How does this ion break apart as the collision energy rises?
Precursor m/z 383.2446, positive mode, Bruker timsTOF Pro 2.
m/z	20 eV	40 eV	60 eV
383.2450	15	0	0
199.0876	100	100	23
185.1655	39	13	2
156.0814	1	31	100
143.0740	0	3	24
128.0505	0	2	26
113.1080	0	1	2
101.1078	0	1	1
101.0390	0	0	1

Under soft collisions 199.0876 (C12H11N2O+) leads; under hard collisions 156.0814 (C11H10N+) leads.
adduct: [M+H]+
fragments: 199.0876 C12H11N2O+, 185.1655 C10H21N2O+, 156.0814 C11H10N+, 143.0740 C10H9N+, 128.0505 C9H6N+
formula: C22H30N4O2
smiles: CC1CN(C2CCOCC2)CCN1C(=O)NCCc1ccc2ccccc2n1
